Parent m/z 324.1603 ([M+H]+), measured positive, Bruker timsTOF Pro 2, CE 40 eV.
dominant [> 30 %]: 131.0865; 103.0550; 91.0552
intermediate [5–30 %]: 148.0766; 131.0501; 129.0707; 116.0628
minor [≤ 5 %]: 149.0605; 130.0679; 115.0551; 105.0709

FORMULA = C20H21NO3
FRAGMENTS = 148.0766 C9H10NO+, 131.0865 C10H11+, 131.0501 C9H7O+, 129.0707 C10H9+, 116.0628 C9H8+, 105.0709 C8H9+, 103.0550 C8H7+, 91.0552 C7H7+
RDBE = 11
GROUPS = carboxylic acid; amide; benzene ring
SMILES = O=C(O)c1ccccc1CCNC(=O)C1(c2ccccc2)CCC1
